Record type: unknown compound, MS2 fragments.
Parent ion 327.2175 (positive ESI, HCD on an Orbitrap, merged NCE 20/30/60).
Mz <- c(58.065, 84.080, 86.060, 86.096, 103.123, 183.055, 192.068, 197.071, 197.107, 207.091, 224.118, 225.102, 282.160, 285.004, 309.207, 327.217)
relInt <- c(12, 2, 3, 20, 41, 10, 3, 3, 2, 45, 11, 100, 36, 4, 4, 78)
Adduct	[M+H]+
Formula	C19H26N4O
Smiles	CN(C)CCCNC(=O)c1ccccc1-c1n[nH]c2c1CCCC2
